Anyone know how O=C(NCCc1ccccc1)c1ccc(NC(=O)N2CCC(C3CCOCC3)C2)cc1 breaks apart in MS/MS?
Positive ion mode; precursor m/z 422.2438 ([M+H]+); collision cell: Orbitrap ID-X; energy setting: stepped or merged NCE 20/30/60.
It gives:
TALL (> 30 %): [105.070 [C8H9+] / 146.023 [C8H4NO2+] / 156.138 [C9H18NO+] / 267.113 [C16H15N2O2+] / 301.155 [C17H21N2O3+]]
MEDIUM (5–30 %): [182.118 [C10H16NO2+] / 422.244 [C25H32N3O3+]]
SHORT (≤ 5 %): [67.054 [C5H7+] / 79.054 [C6H7+] / 90.034 [C6H4N+] / 93.069 [C7H9+] / 95.085 [C7H11+]]
